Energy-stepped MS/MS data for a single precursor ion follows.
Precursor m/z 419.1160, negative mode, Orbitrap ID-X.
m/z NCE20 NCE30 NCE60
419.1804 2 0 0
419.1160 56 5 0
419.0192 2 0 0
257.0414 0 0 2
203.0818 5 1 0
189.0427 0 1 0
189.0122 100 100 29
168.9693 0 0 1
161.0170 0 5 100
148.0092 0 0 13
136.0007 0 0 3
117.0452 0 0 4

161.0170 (C8H5N2S-) becomes the base peak at high energy, while 189.0122 (C9H5N2OS-) holds that role at low energy.
Adduct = [M-H]-
Fragments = 189.0122 C9H5N2OS-; 161.0170 C8H5N2S-; 148.0092 C7H4N2S-
Formula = C20H19F3N4OS
Name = 2-[(2-oxo-2-{4-[3-(trifluoromethyl)phenyl]-1-piperazinyl}ethyl)sulfanyl]-1H-benzimidazole
Smiles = O=C(CSc1nc2ccccc2[nH]1)N1CCN(c2cccc(C(F)(F)F)c2)CC1
